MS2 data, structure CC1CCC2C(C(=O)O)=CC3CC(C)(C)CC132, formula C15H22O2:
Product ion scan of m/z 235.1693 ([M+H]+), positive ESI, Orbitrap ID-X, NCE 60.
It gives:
95.085:999[C7H11+] 67.054:974[C5H7+] 91.054:618[C7H7+] 105.070:610[C8H9+] 79.054:360[C6H7+] 55.054:356[C4H7+] 93.070:339[C7H9+] 119.085:319[C9H11+]
